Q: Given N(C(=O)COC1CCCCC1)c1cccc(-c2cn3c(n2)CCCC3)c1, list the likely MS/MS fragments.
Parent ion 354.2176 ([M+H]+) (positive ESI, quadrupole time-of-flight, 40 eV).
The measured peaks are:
peaks <- data.frame(peak_mz = c(83.086, 214.134, 224.119, 226.134, 242.130, 254.129, 272.140, 354.219),
  relInt = c(0.02, 0.18, 0.03, 0.14, 0.09, 0.02, 1.00, 0.07))
